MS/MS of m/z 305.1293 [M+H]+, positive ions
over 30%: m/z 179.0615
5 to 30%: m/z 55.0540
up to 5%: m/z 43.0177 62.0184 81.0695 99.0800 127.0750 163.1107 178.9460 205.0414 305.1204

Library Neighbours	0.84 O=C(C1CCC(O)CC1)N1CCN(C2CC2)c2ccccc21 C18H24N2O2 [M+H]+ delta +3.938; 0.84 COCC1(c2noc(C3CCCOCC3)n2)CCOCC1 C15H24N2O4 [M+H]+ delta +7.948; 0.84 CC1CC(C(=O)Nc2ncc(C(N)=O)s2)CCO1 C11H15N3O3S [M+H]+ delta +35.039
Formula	C16H17FN2O3
Groups	amide, benzene ring, aryl fluoride
Smiles	CC1CC(C(=O)Nc2nc(-c3ccccc3F)co2)CCO1
Instrument	Orbitrap ID-X
Collision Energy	30% (normalized)
